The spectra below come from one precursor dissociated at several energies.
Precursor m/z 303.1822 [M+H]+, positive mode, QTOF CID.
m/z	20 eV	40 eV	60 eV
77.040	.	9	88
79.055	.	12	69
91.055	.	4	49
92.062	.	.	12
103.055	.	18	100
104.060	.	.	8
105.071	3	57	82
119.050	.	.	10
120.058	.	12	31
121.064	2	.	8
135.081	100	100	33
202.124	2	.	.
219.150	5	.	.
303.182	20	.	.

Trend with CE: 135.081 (C9H11O+) dominant early, 103.055 (C8H7+) dominant late.
1. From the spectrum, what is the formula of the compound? C16H22N4O2
2. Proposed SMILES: c1cc(CCn2nnc(NC(=O)CC)c2CC)ccc1OC
